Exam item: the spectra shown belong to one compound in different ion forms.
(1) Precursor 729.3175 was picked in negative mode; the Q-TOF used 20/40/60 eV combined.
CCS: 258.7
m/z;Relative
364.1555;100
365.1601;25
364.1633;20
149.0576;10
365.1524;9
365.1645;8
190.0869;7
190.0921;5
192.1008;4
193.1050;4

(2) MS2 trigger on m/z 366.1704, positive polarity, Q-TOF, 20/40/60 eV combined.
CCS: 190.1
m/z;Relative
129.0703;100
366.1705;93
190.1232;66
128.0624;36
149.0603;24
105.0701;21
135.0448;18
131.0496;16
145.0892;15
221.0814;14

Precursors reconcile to 365.1624 from 729.3175 as [2M-H]-; 365.1631 from 366.1704 as [M+H]+.
Give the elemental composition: C22H23NO4. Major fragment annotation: from the [M+H]+ precursor, 190.1232 C12H16NO+; 149.0603 C9H9O2+; 129.0703 C10H9+; 128.0624 C10H8+; 105.0701 C8H9+. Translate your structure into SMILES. C(=O)(CCc1ccc(C(=O)O)cc1)N1CCOC2(CCc3ccccc32)C1.
